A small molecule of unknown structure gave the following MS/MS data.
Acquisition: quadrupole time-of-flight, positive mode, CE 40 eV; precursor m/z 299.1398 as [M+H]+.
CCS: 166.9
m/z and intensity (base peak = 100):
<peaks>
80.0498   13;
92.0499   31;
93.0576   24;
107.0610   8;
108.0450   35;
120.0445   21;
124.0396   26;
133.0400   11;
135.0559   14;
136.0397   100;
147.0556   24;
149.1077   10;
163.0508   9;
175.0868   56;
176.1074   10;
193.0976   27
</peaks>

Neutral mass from [M+H]+: 299.1398 - 1.0073 = 298.1325 Da.
Exam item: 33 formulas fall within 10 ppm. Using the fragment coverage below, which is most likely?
C14H19FN2O4 -1.2 ppm, 100%
C17H18N2O3 +2.6 ppm, 100%
C11H19N6O2P +6.1 ppm, 100%
C10H15FN8O2 +7.8 ppm, 100%
Rather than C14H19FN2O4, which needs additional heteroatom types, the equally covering C17H18N2O3 is selected (+2.6 ppm, RDBE 10).
Key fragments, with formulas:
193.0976 C10H13N2O2+, loss of C7H6O
175.0868 C10H11N2O+, loss of C7H8O2
136.0397 C7H6NO2+, loss of C10H13NO
124.0396 C6H6NO2+, loss of C11H13NO
108.0450 C6H6NO+, loss of C11H13NO2
93.0576 C6H7N+, loss of C11H12NO3
92.0499 C6H6N+, loss of C11H13NO3
Fragment-to-structure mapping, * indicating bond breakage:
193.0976 *C(C)CN(*)Cc1ncccc1C(=O)O
136.0397 *Cc1ncccc1C(=O)O
124.0396 *c1ncccc1C(=O)O
108.0450 *C(=O)c1cccnc1*
Compound: CC1CN(Cc2ncccc2C(=O)O)Cc2ccccc2O1; Formula: C17H18N2O3
